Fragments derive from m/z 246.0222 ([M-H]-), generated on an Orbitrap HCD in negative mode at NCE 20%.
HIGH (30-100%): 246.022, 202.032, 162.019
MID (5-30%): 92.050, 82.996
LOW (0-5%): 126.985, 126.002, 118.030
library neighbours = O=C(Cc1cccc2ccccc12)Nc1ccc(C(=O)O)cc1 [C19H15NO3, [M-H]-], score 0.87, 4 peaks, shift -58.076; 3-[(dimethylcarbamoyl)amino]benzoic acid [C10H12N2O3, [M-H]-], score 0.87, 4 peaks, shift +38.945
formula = C12H9NO3S
precursor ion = C12H8NO3S-
neutral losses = CO2 (carbon dioxide) to 202.032
groups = carboxylic acid, amide, benzene ring, thiophene
smiles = O=C(O)c1cccc(NC(=O)c2cccs2)c1
